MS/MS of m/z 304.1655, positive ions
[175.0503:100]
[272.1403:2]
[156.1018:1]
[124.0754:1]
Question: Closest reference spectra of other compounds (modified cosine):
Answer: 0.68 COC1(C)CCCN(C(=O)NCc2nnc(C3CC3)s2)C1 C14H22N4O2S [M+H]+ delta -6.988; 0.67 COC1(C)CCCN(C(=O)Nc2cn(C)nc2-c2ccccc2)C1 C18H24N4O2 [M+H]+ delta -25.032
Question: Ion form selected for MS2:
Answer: [M+H]+
Question: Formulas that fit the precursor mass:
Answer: C16H21N3O3 (-0.2 ppm), C8H23ClFN7O2 (-1.2 ppm), C12H25F3NO2P (+2.4 ppm); 12 CHNOPSFCl formulas within 5 ppm
Question: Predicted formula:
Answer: C16H21N3O3
Question: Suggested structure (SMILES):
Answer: COc1ccc2c(C(=O)N3CCCC(C)(OC)C3)cnn2c1
Question: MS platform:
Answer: Orbitrap ID-X
Question: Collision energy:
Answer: NCE 30%
